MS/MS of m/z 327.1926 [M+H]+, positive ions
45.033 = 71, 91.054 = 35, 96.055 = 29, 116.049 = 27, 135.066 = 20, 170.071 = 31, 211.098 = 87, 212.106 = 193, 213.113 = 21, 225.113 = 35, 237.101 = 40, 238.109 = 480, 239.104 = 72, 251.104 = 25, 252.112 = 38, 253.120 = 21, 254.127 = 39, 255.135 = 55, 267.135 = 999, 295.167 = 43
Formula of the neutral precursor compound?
C17H22N6O
For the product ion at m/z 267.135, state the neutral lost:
C3H8O
Identify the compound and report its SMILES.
COCCCNc1nc(Nc2ccccc2C)c2cnn(C)c2n1
Instrument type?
Orbitrap ID-X
Collision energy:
NCE 60%
